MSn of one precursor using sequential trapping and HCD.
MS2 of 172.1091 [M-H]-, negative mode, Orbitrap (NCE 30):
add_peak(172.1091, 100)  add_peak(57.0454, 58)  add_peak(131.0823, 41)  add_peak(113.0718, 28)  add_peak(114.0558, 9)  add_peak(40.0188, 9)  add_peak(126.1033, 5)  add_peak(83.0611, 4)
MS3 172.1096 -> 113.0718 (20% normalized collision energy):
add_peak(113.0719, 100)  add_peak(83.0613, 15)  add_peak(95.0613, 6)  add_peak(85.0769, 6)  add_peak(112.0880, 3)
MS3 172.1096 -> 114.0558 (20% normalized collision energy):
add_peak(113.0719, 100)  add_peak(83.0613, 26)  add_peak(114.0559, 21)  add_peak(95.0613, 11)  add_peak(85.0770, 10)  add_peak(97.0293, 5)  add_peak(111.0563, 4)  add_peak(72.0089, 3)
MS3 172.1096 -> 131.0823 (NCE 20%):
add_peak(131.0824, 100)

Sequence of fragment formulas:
C7H14N3O2- -(C2H5NO)-> C5H9N2O-
C7H14N3O2- -(C2H6N2)-> C5H8NO2-
C7H14N3O2- -(C2H3N)-> C5H11N2O2-
Formula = C7H15N3O2
Smiles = CC(N)=NCCCC(N)C(=O)O
Name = N5-(1-Iminoethyl)ornithine
